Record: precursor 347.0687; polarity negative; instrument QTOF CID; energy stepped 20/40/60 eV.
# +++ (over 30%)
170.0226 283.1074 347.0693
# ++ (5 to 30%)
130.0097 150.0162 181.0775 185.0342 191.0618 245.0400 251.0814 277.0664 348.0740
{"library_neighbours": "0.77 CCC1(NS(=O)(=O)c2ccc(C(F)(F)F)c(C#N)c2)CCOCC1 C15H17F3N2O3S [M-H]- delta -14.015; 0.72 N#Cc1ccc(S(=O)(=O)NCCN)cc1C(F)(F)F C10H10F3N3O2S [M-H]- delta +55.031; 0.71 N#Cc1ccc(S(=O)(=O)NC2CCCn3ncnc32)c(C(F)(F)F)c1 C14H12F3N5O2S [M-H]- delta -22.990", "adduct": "[M-H]-", "neutral_mass": "348.0755", "formula": "C14H15F3N2O3S", "precursor_ion": "C14H14F3N2O3S-", "fragments": "277.0664 C13H13N2O3S-, 170.0226 C8H3F3N-, 150.0162 C8H2F2N-, 130.0097 C8HFN-", "smiles": "COC1CCC(NS(=O)(=O)c2ccc(C(F)(F)F)c(C#N)c2)C1"}
